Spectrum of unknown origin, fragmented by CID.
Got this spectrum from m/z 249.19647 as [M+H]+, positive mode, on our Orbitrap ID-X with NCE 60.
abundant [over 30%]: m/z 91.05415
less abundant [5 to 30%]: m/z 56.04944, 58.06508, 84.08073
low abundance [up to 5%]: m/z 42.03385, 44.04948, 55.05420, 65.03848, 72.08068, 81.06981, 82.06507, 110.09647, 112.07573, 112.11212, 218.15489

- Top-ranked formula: C15H24N2O
- Give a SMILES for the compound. CNCCN1CCC(OCc2ccccc2)CC1
